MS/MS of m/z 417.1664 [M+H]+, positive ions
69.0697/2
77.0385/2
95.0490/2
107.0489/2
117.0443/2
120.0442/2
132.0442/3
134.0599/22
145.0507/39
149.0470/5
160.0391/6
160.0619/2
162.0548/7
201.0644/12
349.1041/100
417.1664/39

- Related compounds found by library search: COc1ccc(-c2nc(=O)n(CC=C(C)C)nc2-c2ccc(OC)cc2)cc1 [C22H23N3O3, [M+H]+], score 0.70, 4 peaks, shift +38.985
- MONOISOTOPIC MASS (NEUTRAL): 416.1597
- Possible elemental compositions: C22H28N2O2S2 (-0.2 ppm), C21H30ClFO3S (+0.7 ppm), C22H20N6O3 (-1.4 ppm), C19H29FN2O3S2 (-3.0 ppm), C19H21FN6O4 (-4.1 ppm); 83 CHNOPSFCl formulas within 5 ppm
- So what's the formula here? C22H20N6O3
- Can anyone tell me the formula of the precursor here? C22H21N6O3+
- What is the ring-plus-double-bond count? 16
- What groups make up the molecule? lactam; benzene ring
- Structure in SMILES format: O=C1COc2ccccc2N1Cc1nc(-c2ccc3c(c2)nnn3C2CCCC2)no1
- Which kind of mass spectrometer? Orbitrap ID-X, MSn scans merged into one pseudo-MS2
- Which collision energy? NCE 20/30/40/60 merged
